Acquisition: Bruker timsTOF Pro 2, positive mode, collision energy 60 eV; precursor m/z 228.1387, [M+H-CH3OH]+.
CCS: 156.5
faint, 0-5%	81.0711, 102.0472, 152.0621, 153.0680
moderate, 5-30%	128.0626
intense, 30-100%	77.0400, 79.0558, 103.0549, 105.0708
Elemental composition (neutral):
C16H21NO2
Report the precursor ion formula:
C15H18NO+
Elucidated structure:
COCc1cccc(CNC(=O)CC2C=CCC2)c1
Record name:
2-(cyclopent-2-en-1-yl)-N-{[3-(methoxymethyl)phenyl]methyl}acetamide
